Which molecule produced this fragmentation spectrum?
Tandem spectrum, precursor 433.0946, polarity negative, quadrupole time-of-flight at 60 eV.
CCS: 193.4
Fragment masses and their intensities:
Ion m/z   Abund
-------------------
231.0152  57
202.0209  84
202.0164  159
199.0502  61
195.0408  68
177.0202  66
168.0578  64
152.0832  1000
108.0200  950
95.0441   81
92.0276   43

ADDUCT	[M-H]-
NEUTRAL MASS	434.1025
FORMULA	C19H20Cl2N6O2
SMILES	O=C(Cn1nc2n(c1=O)CCCCC2)Nc1ccnn1Cc1cccc(Cl)c1Cl
